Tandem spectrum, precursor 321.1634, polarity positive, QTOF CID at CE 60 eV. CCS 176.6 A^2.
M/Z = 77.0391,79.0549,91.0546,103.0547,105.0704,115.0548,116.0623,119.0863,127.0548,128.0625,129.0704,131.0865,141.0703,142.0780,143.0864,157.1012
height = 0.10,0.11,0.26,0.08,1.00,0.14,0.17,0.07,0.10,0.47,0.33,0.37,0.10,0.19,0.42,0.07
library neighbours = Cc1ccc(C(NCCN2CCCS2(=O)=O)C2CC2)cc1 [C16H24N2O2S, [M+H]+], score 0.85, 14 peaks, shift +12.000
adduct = [M+H]+
neutral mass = 320.1558
formula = C17H24N2O2S
smiles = Cc1cccc(C2CCCCCN2C(=O)CSCC(N)=O)c1
